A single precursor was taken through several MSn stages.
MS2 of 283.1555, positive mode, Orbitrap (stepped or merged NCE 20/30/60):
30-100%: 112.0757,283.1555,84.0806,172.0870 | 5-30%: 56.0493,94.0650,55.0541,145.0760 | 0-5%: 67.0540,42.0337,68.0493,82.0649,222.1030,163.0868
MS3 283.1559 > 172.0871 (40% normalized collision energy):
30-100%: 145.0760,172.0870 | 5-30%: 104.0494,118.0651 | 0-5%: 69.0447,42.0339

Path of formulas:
C16H19N4O+ -(C6H9NO)-> C10H10N3+
Adduct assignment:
[M+H]+
From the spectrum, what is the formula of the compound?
C16H18N4O
Candidate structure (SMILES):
O=C(Nc1cnc(-c2ccccc2)nc1)C1CCNCC1
